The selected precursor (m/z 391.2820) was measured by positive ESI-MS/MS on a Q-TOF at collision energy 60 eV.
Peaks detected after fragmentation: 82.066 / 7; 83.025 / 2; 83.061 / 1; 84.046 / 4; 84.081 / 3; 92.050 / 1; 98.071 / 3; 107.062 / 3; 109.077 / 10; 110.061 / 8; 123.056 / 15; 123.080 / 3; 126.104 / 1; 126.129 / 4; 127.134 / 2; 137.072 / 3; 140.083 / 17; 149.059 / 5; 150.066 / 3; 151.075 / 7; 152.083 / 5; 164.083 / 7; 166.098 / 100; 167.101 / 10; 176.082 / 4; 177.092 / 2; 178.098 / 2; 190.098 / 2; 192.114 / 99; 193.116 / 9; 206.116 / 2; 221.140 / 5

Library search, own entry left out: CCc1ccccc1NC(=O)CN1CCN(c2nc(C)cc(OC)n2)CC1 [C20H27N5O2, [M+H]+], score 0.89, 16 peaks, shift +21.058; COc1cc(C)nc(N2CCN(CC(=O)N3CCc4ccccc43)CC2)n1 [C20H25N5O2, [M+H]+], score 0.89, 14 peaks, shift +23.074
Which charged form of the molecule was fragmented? [M+H]+
Neutral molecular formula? C20H34N6O2
Elucidated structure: COc1cc(C)nc(N2CCN(CC(=O)NC3CCN(C(C)C)CC3)CC2)n1
